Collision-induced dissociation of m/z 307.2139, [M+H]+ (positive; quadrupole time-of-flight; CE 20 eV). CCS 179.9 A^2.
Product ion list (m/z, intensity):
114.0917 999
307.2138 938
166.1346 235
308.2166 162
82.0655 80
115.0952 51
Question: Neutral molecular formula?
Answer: C16H26N4O2
Question: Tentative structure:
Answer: COC1CC(C(=O)Nc2cc(C3CCCC3)nn2C)N(C)C1
